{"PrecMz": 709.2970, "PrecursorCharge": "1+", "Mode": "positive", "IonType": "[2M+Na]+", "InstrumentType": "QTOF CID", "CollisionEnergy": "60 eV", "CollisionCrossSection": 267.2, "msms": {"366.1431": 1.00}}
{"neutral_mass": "343.1532", "formula": "C18H21N3O4", "precursor_ion": "C36H42N6NaO8+", "fragments": "366.1431 C18H21N3NaO4+"}
